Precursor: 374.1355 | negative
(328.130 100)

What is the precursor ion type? [M+HCOO]-. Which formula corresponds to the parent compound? C17H19N3O4. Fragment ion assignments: 328.130 C17H18N3O4-. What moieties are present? ester; amide; methoxy; benzene ring; pyrazole. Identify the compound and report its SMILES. COC(=O)c1ccc(C(=O)Nc2cnn(C3CCOCC3)c2)cc1. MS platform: Orbitrap ID-X. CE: NCE 15.
